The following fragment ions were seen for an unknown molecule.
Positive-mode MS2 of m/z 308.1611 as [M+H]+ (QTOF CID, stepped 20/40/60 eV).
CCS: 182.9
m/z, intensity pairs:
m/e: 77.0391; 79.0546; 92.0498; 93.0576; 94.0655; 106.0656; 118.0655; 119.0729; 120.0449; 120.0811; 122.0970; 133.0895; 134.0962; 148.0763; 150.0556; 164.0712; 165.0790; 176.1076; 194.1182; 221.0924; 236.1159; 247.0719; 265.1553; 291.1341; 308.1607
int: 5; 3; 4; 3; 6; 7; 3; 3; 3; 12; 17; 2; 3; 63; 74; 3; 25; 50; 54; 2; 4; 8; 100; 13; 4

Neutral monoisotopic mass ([M+H]+): 308.1611 - 1.0073 = 307.1538 Da
Formula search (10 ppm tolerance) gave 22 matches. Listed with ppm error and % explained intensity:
C15H21N3O4 +2.0 ppm, 94%
C10H22ClN7O2 +4.8 ppm, 43%
C9H22N7O3P +5.4 ppm, 66%
Fragment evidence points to C15H21N3O4; deviation +2.0 ppm, 7 rings plus double bonds.
Going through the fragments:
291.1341 C15H19N2O4+, loss of ammonia (H3N)
265.1553 C14H21N2O3+, loss of isocyanic acid (CHNO)
194.1182 C11H16NO2+, loss of C4H6N2O2
176.1076 C11H14NO+, loss of C4H8N2O3
165.0790 C9H11NO2+, loss of C6H11N2O2
148.0763 C9H10NO+, loss of C6H12N2O3
122.0970 C8H12N+, loss of C7H10N2O4
Likely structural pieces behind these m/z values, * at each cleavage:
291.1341 *C(=O)NC(=O)C(C)OC(=O)c1ccc(N(CC)CC)cc1
265.1553 *NC(=O)C(C)OC(=O)c1ccc(N(CC)CC)cc1
194.1182 *OC(=O)c1ccc(N(CC)CC)cc1
176.1076 *C(=O)c1ccc(N(CC)CC)cc1
The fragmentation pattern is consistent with CCN(CC)c1ccc(C(=O)OC(C)C(=O)NC(N)=O)cc1, formula C15H21N3O4.
